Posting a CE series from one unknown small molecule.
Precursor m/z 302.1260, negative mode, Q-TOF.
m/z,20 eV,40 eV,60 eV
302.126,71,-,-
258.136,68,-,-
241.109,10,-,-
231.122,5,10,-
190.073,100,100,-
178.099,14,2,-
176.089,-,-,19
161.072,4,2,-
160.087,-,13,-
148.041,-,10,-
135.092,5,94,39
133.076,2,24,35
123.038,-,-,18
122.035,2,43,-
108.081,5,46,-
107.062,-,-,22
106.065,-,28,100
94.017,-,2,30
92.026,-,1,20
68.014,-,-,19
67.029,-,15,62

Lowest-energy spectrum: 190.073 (C8H8N5O-) on top. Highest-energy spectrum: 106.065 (C7H8N-) on top.
1. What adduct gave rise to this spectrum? [M-H]-
2. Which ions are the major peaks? 258.136 C13H16N5O-, 241.109 C13H13N4O-, 190.073 C8H8N5O-, 178.099 C9H12N3O-, 160.087 C9H10N3-, 135.092 C8H11N2-, 133.076 C8H9N2-, 122.035 C5H4N3O-
3. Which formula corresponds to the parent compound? C14H17N5O3
4. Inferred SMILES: O=C(O)Cn1cc(NC(=O)c2ccn(C3CCCC3)n2)cn1
